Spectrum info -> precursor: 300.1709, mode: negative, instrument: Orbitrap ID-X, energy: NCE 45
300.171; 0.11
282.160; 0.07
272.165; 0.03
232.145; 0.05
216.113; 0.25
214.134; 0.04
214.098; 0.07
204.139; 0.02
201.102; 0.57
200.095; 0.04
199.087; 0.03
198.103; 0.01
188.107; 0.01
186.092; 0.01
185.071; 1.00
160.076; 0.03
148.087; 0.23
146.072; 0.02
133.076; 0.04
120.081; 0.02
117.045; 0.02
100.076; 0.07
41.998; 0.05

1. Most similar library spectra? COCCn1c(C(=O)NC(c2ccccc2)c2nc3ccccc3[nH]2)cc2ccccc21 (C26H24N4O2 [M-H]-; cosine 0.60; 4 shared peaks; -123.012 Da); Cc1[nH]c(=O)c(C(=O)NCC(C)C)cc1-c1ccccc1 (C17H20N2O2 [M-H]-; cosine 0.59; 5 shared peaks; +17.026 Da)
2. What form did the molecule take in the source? [M-H]-
3. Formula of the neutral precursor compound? C17H23N3O2
4. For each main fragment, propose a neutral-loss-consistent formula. 216.113 C12H14N3O-; 201.102 C12H13N2O-; 185.071 C11H9N2O-
5. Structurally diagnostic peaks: 41.998 = cyanate
6. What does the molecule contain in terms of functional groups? amide; benzene ring
7. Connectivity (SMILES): CCCCC(=O)NN=C(C)c1cccc(NC(=O)C2CC2)c1
